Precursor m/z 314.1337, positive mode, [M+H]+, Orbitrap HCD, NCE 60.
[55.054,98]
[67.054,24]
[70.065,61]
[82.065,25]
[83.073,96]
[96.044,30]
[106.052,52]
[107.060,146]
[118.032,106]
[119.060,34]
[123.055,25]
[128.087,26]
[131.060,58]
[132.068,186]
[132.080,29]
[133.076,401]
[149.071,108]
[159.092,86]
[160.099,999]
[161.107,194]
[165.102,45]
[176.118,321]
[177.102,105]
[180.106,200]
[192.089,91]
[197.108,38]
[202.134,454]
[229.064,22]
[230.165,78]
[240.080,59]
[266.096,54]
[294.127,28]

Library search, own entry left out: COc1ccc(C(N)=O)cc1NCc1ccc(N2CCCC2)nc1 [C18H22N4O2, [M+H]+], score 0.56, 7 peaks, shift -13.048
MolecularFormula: C14H20FN3O2S
Structure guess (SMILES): O=S(=O)(c1ccnc(N2CCCC(F)C2)c1)N1CCCC1
Substance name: 2-(3-fluoropiperidin-1-yl)-4-(pyrrolidine-1-sulfonyl)pyridine
